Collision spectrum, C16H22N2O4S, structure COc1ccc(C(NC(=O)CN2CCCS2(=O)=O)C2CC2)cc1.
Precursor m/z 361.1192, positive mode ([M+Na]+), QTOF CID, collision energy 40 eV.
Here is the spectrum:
Product m/z | intensity | annotation
:-: | :-: | :-:
91.0549 | 152 | C7H7+
107.0500 | 83 | C7H7O+
119.0498 | 56 | C8H7O+
121.0647 | 74 | C8H9O+
129.0705 | 129 | 
146.0732 | 173 | C10H10O+
161.0968 | 999 | C11H13O+
201.0320 | 49 | C7H9N2O3S+
